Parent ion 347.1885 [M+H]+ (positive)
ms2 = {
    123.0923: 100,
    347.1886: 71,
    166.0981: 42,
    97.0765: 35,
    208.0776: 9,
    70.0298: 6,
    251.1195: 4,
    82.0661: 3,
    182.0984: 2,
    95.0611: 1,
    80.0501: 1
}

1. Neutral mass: 346.1805
2. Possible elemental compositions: C18H23FN4O2 (+2.1 ppm), C10H27FN6O4S (+4.0 ppm), C15H29F3O3S (+6.6 ppm); 46 CHNOPSFCl formulas within 10 ppm
3. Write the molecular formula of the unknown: C18H23FN4O2
4. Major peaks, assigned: 251.1195 C13H16FN2O2+, 208.0776 C11H11FNO2+, 97.0765 C5H9N2+, 70.0298 C3H4NO+
5. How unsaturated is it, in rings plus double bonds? 9
6. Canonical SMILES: Cc1nn(C)cc1C(C)NC(=O)N1CCOC(c2cccc(F)c2)C1
7. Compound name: N-[1-(1,3-dimethyl-1H-pyrazol-4-yl)ethyl]-2-(3-fluorophenyl)morpholine-4-carboxamide
8. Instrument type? Bruker timsTOF Pro 2
9. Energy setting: stepped 20/40/60 eV
10. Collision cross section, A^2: 177.5
